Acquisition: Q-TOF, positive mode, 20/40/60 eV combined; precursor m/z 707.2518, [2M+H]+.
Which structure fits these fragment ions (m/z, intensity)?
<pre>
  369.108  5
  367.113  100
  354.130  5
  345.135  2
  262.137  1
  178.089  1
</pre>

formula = C16H20FN3O3S
smiles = COc1ccc(CS(=O)(=O)Cc2nnc(C3CCC3)n2C)cc1F
